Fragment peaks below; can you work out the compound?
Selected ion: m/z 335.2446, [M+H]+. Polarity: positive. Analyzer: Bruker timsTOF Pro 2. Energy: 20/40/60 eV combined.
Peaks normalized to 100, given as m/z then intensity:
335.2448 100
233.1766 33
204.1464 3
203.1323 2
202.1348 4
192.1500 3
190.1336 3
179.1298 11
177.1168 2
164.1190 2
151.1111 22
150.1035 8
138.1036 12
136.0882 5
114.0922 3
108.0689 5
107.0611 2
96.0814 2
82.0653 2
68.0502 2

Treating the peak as [M+H]+ leaves a neutral of 335.2446 - 1.0073 = 334.2373 Da.
14 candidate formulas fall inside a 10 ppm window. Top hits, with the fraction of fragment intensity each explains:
C18H30N4O2 +1.3 ppm, 98%
C16H35N2O3P -3.6 ppm, 77%
C11H27FN10O +6.0 ppm, 83%
C14H26N10 +9.4 ppm, 92%
C14H26N10 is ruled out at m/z 114.0922, a fragment that C18H30N4O2 explains as C6H12NO+.
Looks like C18H30N4O2 is the answer: fragments fit, +1.3 ppm, RDBE 6.
Fragment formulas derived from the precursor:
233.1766 C13H21N4+, loss of C5H10O2
202.1348 C12H16N3+, loss of C6H15NO2
192.1500 C11H18N3+, loss of C7H13NO2
179.1298 C9H15N4+, loss of C9H16O2
151.1111 C10H15O+, loss of C8H16N4O
150.1035 C8H12N3+, loss of C10H19NO2
138.1036 C7H12N3+, loss of C11H19NO2
136.0882 C7H10N3+, loss of C11H21NO2
108.0689 C6H8N2+, loss of C12H23N2O2
The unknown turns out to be N,N,4-trimethyl-6-{[4-(oxan-4-yloxy)piperidin-1-yl]methyl}pyrimidin-2-amine; its formula is C18H30N4O2 and its SMILES is Cc1cc(CN2CCC(OC3CCOCC3)CC2)nc(N(C)C)n1.
